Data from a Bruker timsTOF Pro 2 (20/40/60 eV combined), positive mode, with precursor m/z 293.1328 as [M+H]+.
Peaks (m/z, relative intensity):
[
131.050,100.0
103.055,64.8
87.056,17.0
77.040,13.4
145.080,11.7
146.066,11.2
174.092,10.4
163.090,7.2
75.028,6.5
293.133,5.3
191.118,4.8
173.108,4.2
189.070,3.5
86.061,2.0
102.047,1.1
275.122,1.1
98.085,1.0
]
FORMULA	C15H20N2O2S
FRAGMENTS	174.092 C11H12NO+, 163.090 C6H15N2OS+, 145.080 C6H13N2S+, 131.050 C9H7O+, 103.055 C8H7+, 87.056 C3H7N2O+, 77.040 C6H5+, 75.028 C3H7S+
GROUPS	amide; lactam; thioether; benzene ring
SMILES	CSC(C)C(=O)N1CCNC(=O)CC1c1ccccc1
NAME	1-[2-(methylsulfanyl)propanoyl]-7-phenyl-1,4-diazepan-5-one
